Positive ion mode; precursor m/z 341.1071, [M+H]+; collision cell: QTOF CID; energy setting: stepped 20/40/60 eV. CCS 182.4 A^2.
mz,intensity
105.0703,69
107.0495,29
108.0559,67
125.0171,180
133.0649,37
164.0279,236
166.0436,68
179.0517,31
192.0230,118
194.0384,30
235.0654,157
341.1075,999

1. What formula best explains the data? C17H16N4O2S
2. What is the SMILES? Cn1cc(-c2ncc(C(=O)N3CCOc4ccccc4C3)s2)cn1
